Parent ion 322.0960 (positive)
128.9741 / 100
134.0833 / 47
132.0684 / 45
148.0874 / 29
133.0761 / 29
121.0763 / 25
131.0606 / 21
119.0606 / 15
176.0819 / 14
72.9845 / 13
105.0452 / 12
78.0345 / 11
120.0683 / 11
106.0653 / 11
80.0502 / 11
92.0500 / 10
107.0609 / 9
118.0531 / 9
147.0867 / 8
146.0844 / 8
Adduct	[M+H]+
Formula	C15H16ClN3O3
Fragments	148.0874 C8H10N3+; 132.0684 C8H8N2+; 128.9741 C5H2ClO2+
Smiles	O=C(NCc1ccnc(N2CCOCC2)c1)c1ccc(Cl)o1
Name	5-chloro-N-{[2-(morpholin-4-yl)pyridin-4-yl]methyl}furan-2-carboxamide
Instrument	Bruker timsTOF Pro 2
Collision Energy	60 eV
Ccs	180.2
